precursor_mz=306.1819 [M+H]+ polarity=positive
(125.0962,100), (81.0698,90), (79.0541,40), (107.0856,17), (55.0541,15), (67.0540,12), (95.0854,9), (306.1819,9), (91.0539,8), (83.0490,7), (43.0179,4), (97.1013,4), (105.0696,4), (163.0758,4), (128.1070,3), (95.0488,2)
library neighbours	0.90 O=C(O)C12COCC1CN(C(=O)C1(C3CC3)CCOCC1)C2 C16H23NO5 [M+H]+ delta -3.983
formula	C16H23N3O3
fragments	125.0962 C8H13O+, 81.0698 C6H9+, 79.0541 C6H7+
smiles	C=CCC1(C(=O)N2CCC(c3nc(C)no3)C2)CCOCC1
instrument	Orbitrap ID-X
collision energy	NCE 20/30/60 merged
